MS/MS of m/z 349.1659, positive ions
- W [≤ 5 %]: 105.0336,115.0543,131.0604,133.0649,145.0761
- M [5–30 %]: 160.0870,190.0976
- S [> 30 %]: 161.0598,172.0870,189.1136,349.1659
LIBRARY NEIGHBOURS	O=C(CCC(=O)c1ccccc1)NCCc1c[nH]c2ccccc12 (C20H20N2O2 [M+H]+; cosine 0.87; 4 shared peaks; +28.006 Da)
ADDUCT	[M+H]+
CANDIDATE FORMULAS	C20H20N4O2 (0.0 ppm), C14H25ClF4N2O (-1.5 ppm), C10H26FN4O6P (+3.5 ppm); 31 CHNOPSFCl formulas within 5 ppm
FORMULA	C20H20N4O2
FRAGMENTS	189.1136 C10H13N4+, 172.0870 C10H10N3+, 161.0598 C10H9O2+
SMILES	Cn1cc(-c2ncccc2CNC(=O)CCC(=O)c2ccccc2)cn1
INSTRUMENT	Orbitrap ID-X
COLLISION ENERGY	30% (normalized)
